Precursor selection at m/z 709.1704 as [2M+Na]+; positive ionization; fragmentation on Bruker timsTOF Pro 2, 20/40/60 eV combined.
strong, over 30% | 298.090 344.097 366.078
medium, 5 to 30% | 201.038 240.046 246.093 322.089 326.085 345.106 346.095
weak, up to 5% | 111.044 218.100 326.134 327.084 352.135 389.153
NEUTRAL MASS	343.0890
FORMULA	C15H18FNO5S
SMILES	CS(=O)(=O)Cc1ccc(F)cc1CNC(=O)C1(C(=O)O)CCC1
